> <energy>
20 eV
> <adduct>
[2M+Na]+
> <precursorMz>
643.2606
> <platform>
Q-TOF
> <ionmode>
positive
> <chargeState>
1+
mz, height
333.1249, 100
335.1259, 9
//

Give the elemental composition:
C15H22N2O3S
Parent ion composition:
C30H44N4NaO6S2+
